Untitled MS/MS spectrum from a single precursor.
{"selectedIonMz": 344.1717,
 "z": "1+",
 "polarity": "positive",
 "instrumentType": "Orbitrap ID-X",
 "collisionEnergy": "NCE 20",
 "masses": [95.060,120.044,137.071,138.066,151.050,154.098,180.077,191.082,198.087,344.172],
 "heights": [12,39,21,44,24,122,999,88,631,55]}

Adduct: [M+H]+
Neutral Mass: 343.1644
Precursor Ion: C17H22N5O3+
Fragments: 191.082 C10H11N2O2+, 180.077 C8H10N3O2+, 154.098 C7H12N3O+
Formula: C17H21N5O3
Rdbe: 10
Groups: amide; urea; benzene ring; pyrrolidine
Smiles: Cc1nc(C2CCN(C(=O)Nc3ccc(C(=O)N(C)C)cc3)C2)no1
